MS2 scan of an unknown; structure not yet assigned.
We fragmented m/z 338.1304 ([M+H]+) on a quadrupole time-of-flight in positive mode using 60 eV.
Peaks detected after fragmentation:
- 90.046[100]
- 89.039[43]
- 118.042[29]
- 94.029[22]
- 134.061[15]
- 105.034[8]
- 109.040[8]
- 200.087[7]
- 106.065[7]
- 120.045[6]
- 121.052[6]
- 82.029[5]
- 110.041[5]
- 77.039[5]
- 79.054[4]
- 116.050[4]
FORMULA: C19H16FN3O2
SMILES: O=C(Nc1ccc(F)cc1)c1ccc(CNC(=O)c2ccc[nH]2)cc1
